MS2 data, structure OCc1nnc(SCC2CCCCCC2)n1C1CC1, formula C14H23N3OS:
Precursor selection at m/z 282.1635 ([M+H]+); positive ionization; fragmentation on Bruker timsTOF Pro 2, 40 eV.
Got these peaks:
high [> 30 %]	154.044 [C6H8N3S+] 172.055 [C6H10N3OS+]
mid [5–30 %]	68.049 69.070 [C5H9+] 83.990 86.006 95.061 96.069 114.013 [C3H4N3S+] 127.033 174.051
CCS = 173.1
